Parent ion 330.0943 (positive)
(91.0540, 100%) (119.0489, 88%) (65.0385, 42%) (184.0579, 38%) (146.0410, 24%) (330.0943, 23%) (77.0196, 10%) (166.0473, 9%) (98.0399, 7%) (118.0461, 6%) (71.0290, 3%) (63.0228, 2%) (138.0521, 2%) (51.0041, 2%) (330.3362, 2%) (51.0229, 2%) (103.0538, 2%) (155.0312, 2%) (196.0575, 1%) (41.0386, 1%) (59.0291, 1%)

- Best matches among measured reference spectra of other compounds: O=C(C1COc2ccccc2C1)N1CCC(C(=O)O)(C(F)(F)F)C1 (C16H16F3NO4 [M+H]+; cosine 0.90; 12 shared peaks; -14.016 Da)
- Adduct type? [M+H]+
- Give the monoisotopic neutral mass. 329.0875
- Assigned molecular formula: C15H14F3NO4
- Molecular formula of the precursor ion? C15H15F3NO4+
- Fragment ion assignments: 184.0579 C6H9F3NO2+; 166.0473 C6H7F3NO+; 146.0410 C6H6F2NO+; 119.0489 C8H7O+; 118.0461 C5H6F2N+; 91.0540 C7H7+; 77.0196 C3H3F2+; 65.0385 C5H5+
- Proposed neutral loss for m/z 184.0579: C9H6O2
- Identify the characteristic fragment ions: 91.0540 = benzyl/tropylium
- Structural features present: carboxylic acid; amide; benzene ring; pyrrolidine; trifluoromethyl
- Name: 1-(2,3-dihydro-1-benzofuran-3-carbonyl)-3-(trifluoromethyl)pyrrolidine-3-carboxylic acid
- Output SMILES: c1ccc2c(c1)OCC2C(=O)N1CCC(C(=O)O)(C(F)(F)F)C1
- MS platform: Orbitrap ID-X, MSn scans merged into one pseudo-MS2
- CE: merged NCE 20/30/40/60
